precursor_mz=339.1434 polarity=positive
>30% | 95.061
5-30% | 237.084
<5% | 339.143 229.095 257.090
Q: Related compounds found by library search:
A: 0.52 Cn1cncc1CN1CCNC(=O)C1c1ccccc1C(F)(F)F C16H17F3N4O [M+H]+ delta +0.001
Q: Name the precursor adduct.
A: [M+H]+
Q: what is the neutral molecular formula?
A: C16H17F3N4O
Q: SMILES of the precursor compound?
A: C1CN(Cc2cnn(C)c2)C(c2ccccc2C(F)(F)F)C(=O)N1
Q: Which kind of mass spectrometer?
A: Bruker timsTOF Pro 2
Q: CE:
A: 20/40/60 eV combined
Q: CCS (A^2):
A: 171.5
